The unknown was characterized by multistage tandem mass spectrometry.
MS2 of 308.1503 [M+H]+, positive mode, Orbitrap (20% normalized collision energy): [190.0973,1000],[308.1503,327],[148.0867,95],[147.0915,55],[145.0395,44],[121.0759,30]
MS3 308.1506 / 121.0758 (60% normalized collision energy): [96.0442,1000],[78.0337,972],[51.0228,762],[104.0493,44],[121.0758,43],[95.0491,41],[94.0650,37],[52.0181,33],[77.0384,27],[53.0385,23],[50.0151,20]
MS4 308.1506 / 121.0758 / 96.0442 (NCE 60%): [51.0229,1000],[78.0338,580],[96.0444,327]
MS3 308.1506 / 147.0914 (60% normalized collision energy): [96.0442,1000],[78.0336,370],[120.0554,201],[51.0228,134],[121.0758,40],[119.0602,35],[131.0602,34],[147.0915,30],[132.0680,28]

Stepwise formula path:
C17H18N5O+, minus C10H9N3O gives C7H9N2+
C17H18N5O+, minus C8H7N3O gives C9H11N2+
- Molecular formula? C17H17N5O
- What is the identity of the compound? 1-(3-PHENYL-1,2,4-OXADIAZOL-5-YL)-4-(PYRIDIN-2-YL)PIPERAZINE
- Top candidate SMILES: c1ccc(-c2noc(N3CCN(c4ccccn4)CC3)n2)cc1
